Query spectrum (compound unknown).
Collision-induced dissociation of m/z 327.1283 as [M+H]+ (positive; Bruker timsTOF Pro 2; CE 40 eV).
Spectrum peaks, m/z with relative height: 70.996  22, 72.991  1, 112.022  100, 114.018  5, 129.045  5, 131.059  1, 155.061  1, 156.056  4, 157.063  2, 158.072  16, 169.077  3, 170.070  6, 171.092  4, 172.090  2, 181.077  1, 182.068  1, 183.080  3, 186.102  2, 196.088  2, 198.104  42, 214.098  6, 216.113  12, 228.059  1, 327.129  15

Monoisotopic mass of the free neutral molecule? 326.1201. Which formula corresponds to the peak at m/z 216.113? C12H14N3O+. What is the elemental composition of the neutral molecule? C17H18N4OS. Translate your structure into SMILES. Cc1nc(COC2CCN(c3ccnc4ccncc34)C2)cs1.
